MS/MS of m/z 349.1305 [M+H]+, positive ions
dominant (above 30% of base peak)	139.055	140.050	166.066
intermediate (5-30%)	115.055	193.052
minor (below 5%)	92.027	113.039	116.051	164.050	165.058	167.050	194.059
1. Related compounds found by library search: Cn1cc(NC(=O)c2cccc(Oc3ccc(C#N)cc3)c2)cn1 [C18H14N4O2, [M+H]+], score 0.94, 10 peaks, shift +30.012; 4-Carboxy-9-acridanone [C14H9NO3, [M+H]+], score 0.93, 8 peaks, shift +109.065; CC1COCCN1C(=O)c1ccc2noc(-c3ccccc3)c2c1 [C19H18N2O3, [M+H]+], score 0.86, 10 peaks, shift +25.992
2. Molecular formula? C19H16N4O3
3. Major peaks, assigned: 194.059 C13H8NO+, 166.066 C12H8N+, 139.055 C11H7+
4. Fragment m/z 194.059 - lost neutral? C6H9N3O2
5. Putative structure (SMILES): Cc1nc(CN(C)C(=O)c2cccc(Oc3ccc(C#N)cc3)c2)no1
6. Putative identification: 3-(4-cyanophenoxy)-N-methyl-N-[(5-methyl-1,2,4-oxadiazol-3-yl)methyl]benzamide
7. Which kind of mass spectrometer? Bruker timsTOF Pro 2
8. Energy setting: 60 eV
9. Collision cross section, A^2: 189.7
